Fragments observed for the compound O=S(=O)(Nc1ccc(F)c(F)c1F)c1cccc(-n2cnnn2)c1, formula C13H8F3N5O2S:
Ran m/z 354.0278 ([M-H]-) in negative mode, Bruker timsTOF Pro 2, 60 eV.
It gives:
74.0027 <36>; 86.0027 <48>; 105.0015 <375>; 115.0295 <223>; 116.0376 <1000>; 117.0451 <237>; 125.0082 <251>; 146.0222 <349> "C6H3F3N-"
